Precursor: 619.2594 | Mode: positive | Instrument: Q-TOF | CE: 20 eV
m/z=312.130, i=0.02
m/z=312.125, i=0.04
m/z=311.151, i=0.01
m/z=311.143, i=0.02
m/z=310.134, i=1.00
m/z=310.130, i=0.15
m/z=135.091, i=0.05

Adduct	[2M+H]+
Formula	C13H19N5O2S
Fragments	135.091 C8H11N2+
Smiles	CN(Cc1cn2c(n1)CCCC2)S(=O)(=O)c1cnn(C)c1
